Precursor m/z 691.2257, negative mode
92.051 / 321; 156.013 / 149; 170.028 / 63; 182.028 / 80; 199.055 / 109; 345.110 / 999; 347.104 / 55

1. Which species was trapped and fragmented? [2M-H]-
2. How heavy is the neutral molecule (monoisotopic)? 346.1163
3. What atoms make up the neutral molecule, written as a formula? C15H20F2N2O3S
4. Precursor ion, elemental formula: C30H39F4N4O6S2-
5. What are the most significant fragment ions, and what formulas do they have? 199.055 C8H11N2O2S-, 182.028 C8H8NO2S-, 156.013 C6H6NO2S-
6. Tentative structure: O=C(NCCS(=O)(=O)Nc1ccccc1)C1CCC(F)(F)CC1
7. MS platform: Bruker timsTOF Pro 2
8. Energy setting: 60 eV
9. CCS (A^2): 245.9
